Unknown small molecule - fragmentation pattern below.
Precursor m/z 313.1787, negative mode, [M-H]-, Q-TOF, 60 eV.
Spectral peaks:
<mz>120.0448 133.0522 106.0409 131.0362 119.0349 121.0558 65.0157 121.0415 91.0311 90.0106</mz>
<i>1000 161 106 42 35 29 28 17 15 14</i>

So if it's [M-H]-, the molecule itself is 313.1787 + 1.0073 = 314.1860 Da.
Elemental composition C16H22N6O (+1.5 ppm, RDBE 9), picked from 22 formulas within 10 ppm.
Fragments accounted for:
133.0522 C6H5N4-, loss of C10H16N2O
131.0362 C6H3N4-, loss of C10H18N2O
120.0448 C7H6NO-, loss of C9H15N5
119.0349 C5H3N4-, loss of C11H18N2O
106.0409 C5H4N3-, loss of C11H17N3O
Fragment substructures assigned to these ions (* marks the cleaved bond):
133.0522 *CNc1[nH]nc(C)c1C#N
119.0349 *Nc1[nH]nc(C)c1C#N
106.0409 *c1[nH]nc(C)c1C#N
Thus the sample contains 5-({[(2R,3S)-2-(1-ethyl-1H-pyrazol-4-yl)oxan-3-yl]methyl}amino)-3-methyl-1H-pyrazole-4-carbonitrile (C16H22N6O), drawn as CCn1cc(C2OCCCC2CNc2[nH]nc(C)c2C#N)cn1.
